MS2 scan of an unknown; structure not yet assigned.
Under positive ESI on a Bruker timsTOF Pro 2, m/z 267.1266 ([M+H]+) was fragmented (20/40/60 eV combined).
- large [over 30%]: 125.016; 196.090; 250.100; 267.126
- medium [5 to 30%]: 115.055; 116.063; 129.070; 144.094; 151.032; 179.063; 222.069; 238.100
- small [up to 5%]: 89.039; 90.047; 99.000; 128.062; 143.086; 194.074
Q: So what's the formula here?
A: C14H19ClN2O
Q: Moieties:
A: amide, primary amine, benzene ring, pyrrolidine, aryl chloride
Q: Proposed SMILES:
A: NCCC(=O)N1CCCC1Cc1ccccc1Cl
